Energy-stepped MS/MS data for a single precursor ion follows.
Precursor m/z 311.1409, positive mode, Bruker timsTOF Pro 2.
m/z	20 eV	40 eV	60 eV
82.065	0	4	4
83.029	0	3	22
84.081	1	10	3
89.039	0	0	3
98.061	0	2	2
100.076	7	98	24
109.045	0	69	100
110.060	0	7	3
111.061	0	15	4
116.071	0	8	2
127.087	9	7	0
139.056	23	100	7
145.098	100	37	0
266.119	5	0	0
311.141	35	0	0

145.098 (C6H13N2O2+) rules the low-energy spectrum, and 109.045 (C7H6F+) rules the high-energy one.
Q: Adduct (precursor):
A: [M+H]+
Q: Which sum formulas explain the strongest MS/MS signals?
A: 145.098 C6H13N2O2+; 139.056 C8H8FO+; 111.061 C7H8F+; 109.045 C7H6F+; 100.076 C5H10NO+; 83.029 C5H4F+
Q: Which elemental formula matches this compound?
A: C15H19FN2O4
Q: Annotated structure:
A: COc1ccc(F)cc1CC(=O)N1CCCC(O)(C(N)=O)C1
